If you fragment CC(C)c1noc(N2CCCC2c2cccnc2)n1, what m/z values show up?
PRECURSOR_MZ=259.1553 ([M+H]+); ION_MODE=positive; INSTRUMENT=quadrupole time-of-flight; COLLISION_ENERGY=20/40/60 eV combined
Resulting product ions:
69.0081; 9 = C2HN2O+ | 77.0383; 2 = C6H5+ | 80.0491; 4 = C5H6N+ | 89.0384; 2 = C7H5+ | 90.0464; 4 = C7H6+ | 91.0540; 3 = C7H7+ | 92.0494; 2 = C6H6N+ | 93.0572; 3 = C6H7N+ | 103.0544; 3 = C8H7+ | 115.0543; 2 = C9H7+ | 117.0576; 40 = C8H7N+ | 118.0652; 50 = C8H8N+ | 130.0655; 36 = C9H8N+ | 132.0805; 21 = C9H10N+ | 147.0916; 2 = C9H11N2+ | 174.1031; 5 | 175.0870; 100 | 259.1554; 22 = C14H19N4O+
CCS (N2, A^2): 165.9
